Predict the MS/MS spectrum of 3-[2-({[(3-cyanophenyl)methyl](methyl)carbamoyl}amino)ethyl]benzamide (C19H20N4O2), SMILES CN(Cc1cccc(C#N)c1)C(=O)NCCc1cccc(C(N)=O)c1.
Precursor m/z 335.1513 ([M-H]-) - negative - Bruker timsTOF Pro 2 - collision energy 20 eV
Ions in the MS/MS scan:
102.033:2 134.061:8 145.075:10 146.061:3 189.067:100 335.151:6
Collision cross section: 178.4
